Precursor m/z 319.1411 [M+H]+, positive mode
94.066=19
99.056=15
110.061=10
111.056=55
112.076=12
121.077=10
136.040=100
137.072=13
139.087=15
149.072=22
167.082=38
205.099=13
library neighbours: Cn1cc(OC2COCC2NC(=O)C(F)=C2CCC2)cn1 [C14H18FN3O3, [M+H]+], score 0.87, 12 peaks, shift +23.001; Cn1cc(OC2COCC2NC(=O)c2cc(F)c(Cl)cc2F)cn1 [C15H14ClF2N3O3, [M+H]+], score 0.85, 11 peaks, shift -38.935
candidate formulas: C11H25F2N2O2PS (-1.3 ppm), C15H18N4O4 (+3.2 ppm), C13H20F2N4OS (+3.9 ppm), C9H20F2N4O6 (-4.0 ppm), C11H20FN6O2P (-9.8 ppm); 44 CHNOPSFCl formulas within 10 ppm
formula: C15H18N4O4
fragments: 167.082 C8H11N2O2+, 149.072 C8H9N2O+, 139.087 C7H11N2O+, 137.072 C7H9N2O+, 136.040 C7H6NO2+, 111.056 C5H7N2O+, 99.056 C4H7N2O+, 94.066 C6H8N+
groups: amide, pyrazole
smiles: Cn1cc(OC2COCC2NC(=O)c2cc(C3CC3)on2)cn1
instrument: Bruker timsTOF Pro 2
collision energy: 40 eV
